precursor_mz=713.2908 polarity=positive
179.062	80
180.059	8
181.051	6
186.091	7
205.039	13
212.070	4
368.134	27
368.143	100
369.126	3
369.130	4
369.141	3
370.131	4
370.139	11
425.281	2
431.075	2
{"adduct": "[2M+Na]+", "neutral_mass": "345.1511", "formula": "C18H23N3O2S", "fragments": "180.059 C8H10N3S+; 179.062 C7H12N2NaS+", "smiles": "C1CC(NC(=O)NCCc2nc(C)c(C)s2)c2cccc(OC)c21", "instrument": "Bruker timsTOF Pro 2", "collision_energy": "60 eV", "ccs": "265.8"}
